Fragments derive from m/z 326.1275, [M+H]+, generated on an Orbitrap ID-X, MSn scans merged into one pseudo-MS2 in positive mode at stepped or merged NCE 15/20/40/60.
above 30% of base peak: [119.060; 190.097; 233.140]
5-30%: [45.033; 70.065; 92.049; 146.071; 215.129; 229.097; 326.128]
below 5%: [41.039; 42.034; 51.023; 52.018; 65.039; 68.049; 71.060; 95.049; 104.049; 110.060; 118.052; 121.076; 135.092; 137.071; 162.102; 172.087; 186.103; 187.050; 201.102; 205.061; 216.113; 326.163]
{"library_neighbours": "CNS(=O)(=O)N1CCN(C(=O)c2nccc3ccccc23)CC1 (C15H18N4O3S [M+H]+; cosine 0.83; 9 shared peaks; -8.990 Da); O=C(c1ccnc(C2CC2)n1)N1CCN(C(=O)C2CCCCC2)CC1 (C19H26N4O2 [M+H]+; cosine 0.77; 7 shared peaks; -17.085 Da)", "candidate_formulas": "C13H19N5O3S (-2.0 ppm), C12H23NO7S (+2.2 ppm), C14H25Cl2NO3 (-2.8 ppm), C13H16F5N3O (-3.5 ppm), C21H15N3O (-4.0 ppm); 20 CHNOPSFCl formulas within 5 ppm", "formula": "C13H19N5O3S", "precursor_ion": "C13H20N5O3S+", "smiles": "CNS(=O)(=O)N1CCN(C(=O)c2ccnc(C3CC3)n2)CC1"}
